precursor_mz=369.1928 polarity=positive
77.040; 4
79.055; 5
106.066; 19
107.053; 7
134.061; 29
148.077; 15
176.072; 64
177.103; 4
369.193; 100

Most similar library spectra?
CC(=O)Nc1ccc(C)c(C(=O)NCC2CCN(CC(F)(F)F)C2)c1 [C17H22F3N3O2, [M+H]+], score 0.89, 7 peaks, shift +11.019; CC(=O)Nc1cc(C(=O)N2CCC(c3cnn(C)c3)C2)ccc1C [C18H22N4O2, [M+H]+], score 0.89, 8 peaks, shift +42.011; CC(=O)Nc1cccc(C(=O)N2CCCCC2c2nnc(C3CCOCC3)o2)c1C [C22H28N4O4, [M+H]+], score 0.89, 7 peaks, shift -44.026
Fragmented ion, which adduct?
[M+H]+
Formula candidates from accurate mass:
C13H24N10OS (0.0 ppm), C20H24N4O3 (+1.9 ppm), C19H29ClN2O3 (-3.1 ppm), C18H21FN8 (-4.9 ppm), C17H30F2O4S (+6.1 ppm); 60 CHNOPSFCl formulas within 10 ppm
Assigned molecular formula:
C20H24N4O3
Rings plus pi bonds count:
11
What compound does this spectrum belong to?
3-acetamido-2-methyl-N-{[6-(morpholin-4-yl)pyridin-2-yl]methyl}benzamide
Structure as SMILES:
C1COCCN1c1cccc(CNC(=O)c2cccc(NC(C)=O)c2C)n1
Instrument:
Bruker timsTOF Pro 2
Collision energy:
20/40/60 eV combined
Collision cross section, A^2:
193.8
